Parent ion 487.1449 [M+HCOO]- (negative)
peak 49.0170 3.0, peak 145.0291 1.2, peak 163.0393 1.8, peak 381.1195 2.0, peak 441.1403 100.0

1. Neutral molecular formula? C20H26O11
2. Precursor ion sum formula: C21H27O13-
3. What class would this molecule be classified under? Glycerolipids
4. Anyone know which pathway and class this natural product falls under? Shikimates and Phenylpropanoids; Phenylpropanoids (C6-C3)
5. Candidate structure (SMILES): OCC1OC(OCC(COC(C)=O)OC(=O)C=Cc2ccc(O)cc2)C(O)C(O)C1O
6. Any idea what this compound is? Regaloside I
7. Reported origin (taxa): Lilium auratum
8. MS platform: Orbitrap ID-X
9. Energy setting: NCE 15%
